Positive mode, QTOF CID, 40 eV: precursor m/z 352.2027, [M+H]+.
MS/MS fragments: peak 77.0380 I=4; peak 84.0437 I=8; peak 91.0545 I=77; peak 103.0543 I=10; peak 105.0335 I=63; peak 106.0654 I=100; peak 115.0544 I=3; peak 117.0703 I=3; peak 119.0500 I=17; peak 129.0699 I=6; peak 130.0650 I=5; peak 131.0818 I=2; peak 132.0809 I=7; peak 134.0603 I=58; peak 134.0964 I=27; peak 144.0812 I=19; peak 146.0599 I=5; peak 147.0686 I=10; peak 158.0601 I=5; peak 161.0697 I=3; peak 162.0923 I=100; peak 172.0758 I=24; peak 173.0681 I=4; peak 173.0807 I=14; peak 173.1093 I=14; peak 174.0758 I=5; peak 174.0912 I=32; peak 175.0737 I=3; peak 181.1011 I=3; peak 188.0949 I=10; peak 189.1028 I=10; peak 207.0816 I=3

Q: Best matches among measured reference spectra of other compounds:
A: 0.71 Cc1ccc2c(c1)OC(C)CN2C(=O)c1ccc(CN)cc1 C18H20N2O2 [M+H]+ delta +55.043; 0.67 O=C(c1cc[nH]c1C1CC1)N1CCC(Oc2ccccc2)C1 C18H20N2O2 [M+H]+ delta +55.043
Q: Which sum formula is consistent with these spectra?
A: C21H25N3O2
Q: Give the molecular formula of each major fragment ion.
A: 162.0923 C10H12NO+; 134.0603 C8H8NO+; 106.0654 C7H8N+; 105.0335 C7H5O+; 91.0545 C7H7+
Q: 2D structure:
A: c1cccc(C2NC(=O)CCC2NC(=O)c2ccc(CN(C)C)cc2)c1
